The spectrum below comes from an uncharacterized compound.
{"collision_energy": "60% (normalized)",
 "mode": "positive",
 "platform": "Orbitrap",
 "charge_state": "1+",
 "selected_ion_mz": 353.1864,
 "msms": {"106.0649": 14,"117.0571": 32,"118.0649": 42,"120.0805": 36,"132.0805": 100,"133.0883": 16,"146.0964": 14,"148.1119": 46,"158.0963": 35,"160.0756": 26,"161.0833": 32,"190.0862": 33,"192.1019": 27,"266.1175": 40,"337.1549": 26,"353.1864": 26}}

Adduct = [M+H]+
Neutral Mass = 352.1787
Formula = C21H24N2O3
Rdbe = 11
Groups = lactam; methoxy; tertiary amine; benzene ring; piperidine
Smiles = COc1cc2c(cc1OC)N1C(=O)CC34C=CCN5CCC2C(CC3)C514
Reported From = Schizozygia coffaeoides
